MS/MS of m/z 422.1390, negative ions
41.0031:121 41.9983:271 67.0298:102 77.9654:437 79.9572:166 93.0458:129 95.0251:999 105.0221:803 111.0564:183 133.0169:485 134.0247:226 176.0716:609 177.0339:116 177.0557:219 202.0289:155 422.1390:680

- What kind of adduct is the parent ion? [M-H]-
- Monoisotopic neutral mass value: 423.1464
- State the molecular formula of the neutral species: C19H25N3O6S
- Which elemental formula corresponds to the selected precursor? C19H24N3O6S-
- Which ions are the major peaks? 176.0716 C10H10NO2-; 105.0221 C6H3NO-; 95.0251 C4H3N2O-
- What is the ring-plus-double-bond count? 9
- Which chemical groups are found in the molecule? amide; sulfonamide; benzene ring; pyrazole
- Top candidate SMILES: CCCOc1ccc(C(=O)NS(=O)(=O)c2cnn3c2OCCC3)c(OCCC)c1
- Which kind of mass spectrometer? Orbitrap ID-X, MSn scans merged into one pseudo-MS2
- CE: stepped or merged NCE 20/40/45/60
